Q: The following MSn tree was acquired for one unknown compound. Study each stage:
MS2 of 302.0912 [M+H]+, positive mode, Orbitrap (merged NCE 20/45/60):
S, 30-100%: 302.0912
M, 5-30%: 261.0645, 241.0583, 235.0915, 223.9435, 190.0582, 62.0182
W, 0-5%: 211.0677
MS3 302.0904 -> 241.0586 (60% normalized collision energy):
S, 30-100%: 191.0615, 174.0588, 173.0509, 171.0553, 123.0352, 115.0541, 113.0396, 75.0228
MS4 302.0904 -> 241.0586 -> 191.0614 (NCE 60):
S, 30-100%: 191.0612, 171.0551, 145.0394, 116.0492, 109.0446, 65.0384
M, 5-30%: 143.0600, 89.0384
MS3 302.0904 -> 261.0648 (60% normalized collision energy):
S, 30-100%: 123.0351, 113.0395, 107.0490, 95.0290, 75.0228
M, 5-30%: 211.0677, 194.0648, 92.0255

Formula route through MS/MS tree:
C13H12F4N3O+ -(C2H4FN)-> C11H8F3N2O+ -(CF2)-> C10H8FN2O+
C13H12F4N3O+ -(C2H3N)-> C11H9F4N2O+
Candidate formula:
C13H11F4N3O
Which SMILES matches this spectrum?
Cc1nc(Nc2ccc(OC(F)F)cc2)cc(C(F)F)n1
